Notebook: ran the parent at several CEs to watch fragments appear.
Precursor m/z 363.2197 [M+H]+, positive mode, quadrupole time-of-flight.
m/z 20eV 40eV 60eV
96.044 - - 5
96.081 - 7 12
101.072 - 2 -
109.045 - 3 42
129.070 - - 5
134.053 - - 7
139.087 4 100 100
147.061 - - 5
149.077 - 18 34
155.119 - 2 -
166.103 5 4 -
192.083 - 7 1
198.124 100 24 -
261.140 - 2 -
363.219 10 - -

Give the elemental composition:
C19H27FN4O2
Assigned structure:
CNC(=O)CN1CCC(NC(=O)N2CCC(c3ccc(F)cc3)C2)CC1
